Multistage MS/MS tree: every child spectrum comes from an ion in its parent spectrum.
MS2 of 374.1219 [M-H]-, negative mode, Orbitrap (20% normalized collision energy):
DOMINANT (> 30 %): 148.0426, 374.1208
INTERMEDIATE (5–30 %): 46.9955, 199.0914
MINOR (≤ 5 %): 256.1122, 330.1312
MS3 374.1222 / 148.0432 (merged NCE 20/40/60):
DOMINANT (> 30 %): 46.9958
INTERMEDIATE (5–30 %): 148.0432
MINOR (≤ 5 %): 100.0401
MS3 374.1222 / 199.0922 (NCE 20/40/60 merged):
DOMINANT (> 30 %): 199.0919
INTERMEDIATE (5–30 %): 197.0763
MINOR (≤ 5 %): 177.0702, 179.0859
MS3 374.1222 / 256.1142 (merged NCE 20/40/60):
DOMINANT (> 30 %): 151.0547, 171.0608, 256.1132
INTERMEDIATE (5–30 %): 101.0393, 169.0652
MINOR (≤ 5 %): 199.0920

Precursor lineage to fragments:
C20H21FNO3S-, minus C15H11FO gives C5H10NO2S-
C20H21FNO3S-, minus C6H9NO3S gives C14H12F-
C20H21FNO3S-, minus C4H6O2S gives C16H15FNO-
Question: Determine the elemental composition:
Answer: C20H22FNO3S
Question: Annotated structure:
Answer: CSCCC(NC(=O)C(C)c1ccc(-c2ccccc2)c(F)c1)C(=O)O
Question: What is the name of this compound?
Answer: Flurbiprofen L-methionine
